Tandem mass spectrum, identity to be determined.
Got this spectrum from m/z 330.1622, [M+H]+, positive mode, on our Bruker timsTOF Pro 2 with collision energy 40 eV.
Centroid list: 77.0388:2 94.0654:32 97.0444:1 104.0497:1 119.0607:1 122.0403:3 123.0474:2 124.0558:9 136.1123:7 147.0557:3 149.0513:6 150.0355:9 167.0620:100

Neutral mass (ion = [M+H]+): 330.1622 - 1.0073 = 329.1549 Da.
Taking C18H20FN3O2 from the 41 candidates at 10 ppm (+2.9 ppm error, RDBE 10).
The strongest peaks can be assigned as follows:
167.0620 C8H8FN2O+, loss of C10H13NO
150.0355 C8H5FNO+, loss of C10H16N2O
149.0513 C8H6FN2+, loss of C10H15NO2
136.1123 C9H14N+, loss of C9H7FN2O2
124.0558 C7H7FN+, loss of C11H14N2O2
122.0403 C7H5FN+, loss of C11H16N2O2
94.0654 C6H8N+, loss of C12H13FN2O2
These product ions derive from O=C(N)c1cc(NCC(=O)N(c2ccccc2)C(C)C)ccc1F, molecular formula C18H20FN3O2.
